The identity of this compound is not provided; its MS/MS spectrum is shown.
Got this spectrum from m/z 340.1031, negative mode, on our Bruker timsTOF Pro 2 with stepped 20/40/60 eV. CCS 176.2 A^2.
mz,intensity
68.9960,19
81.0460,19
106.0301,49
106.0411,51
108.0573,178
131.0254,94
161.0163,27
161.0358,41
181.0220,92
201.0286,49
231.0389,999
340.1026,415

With [M-H]- as the ion type, we get M = 340.1031 + 1.0073 = 341.1104.
Within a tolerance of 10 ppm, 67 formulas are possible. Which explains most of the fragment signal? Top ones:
C14H14F3N5O2 +1.2 ppm, 100%
C10H16N9O3P -2.9 ppm, 99%
C12H19N7OS2 +3.3 ppm, 99%
C9H15ClF3N9 +3.7 ppm, 100%
Product-ion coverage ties C14H14F3N5O2 with C9H15ClF3N9; formula assigned as C14H14F3N5O2 (+1.2 ppm, RDBE 9).
Explaining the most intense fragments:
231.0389 C9H6F3N2O2-, loss of C5H7N3
201.0286 C8H4F3N2O-, loss of C6H9N3O
181.0220 C8H3F2N2O-, loss of C6H10FN3O
131.0254 C7H3N2O-, loss of C7H10F3N3O
106.0411 C5H4N3-, loss of C9H9F3N2O2
Explained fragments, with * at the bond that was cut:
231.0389 *C(=O)Cn1nc(C(F)(F)F)c2c1CCOC2
106.0411 *N1CCn2nccc21
Annotation: n1ccc2n1CCN2C(=O)Cn1nc(C(F)(F)F)c2c1CCOC2, C14H14F3N5O2
